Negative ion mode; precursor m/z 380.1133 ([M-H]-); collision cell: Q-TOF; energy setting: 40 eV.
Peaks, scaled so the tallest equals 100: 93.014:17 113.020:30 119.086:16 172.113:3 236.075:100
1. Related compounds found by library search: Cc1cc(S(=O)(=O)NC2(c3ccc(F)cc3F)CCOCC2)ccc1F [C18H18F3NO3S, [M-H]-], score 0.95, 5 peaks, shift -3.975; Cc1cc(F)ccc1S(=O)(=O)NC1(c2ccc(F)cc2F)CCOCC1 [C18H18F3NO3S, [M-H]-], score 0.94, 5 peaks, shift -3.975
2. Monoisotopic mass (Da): 381.1210
3. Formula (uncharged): C19H21F2NO3S
4. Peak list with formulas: 236.075 C12H14NO2S-, 113.020 C6H3F2-, 93.014 C6H2F-
5. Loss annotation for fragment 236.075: C7H6F2O
6. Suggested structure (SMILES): CCc1ccccc1S(=O)(=O)NC1(c2ccc(F)cc2F)CCOCC1
